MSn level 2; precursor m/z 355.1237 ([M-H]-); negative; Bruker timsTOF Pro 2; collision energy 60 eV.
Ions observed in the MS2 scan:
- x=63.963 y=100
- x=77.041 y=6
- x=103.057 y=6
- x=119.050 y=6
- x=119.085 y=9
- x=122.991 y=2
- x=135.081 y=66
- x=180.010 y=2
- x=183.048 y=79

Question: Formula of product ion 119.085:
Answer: C9H11-
Question: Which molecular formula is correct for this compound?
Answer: C18H20N4O2S
Question: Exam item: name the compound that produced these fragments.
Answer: N-(1-benzyl-1H-1,2,3-triazol-4-yl)-2-(propan-2-yl)benzene-1-sulfonamide
Question: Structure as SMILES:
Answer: CC(C)c1ccccc1S(=O)(=O)Nc1cn(Cc2ccccc2)nn1
